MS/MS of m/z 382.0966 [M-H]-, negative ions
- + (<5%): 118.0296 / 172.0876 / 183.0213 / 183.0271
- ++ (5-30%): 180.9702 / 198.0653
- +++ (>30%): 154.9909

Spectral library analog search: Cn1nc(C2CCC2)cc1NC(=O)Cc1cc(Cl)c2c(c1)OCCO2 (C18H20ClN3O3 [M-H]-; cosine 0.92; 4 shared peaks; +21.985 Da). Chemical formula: C20H18ClN3O3. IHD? 13. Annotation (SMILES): O=C(Cc1cc(Cl)c2c(c1)OCCO2)Nc1cccc(Cn2ccnc2)c1. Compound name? 2-(8-chloro-2,3-dihydro-1,4-benzodioxin-6-yl)-N-{3-[(1H-imidazol-1-yl)methyl]phenyl}acetamide. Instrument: Bruker timsTOF Pro 2. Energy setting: 40 eV. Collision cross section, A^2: 202.1.
